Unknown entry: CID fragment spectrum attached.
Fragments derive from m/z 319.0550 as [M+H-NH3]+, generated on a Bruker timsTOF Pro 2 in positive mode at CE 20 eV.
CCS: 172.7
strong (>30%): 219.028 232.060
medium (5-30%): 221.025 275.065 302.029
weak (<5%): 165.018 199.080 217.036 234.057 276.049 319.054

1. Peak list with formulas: 302.029 C15H9FNO3S+; 276.049 C14H11FNO2S+; 275.065 C14H12FN2OS+; 232.060 C13H11FNS+; 219.028 C12H8FOS+
2. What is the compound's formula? C15H14FN3O3S
3. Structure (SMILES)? Cc1cc(C(=O)NC(C(N)=O)C(N)=O)sc1-c1ccc(F)cc1
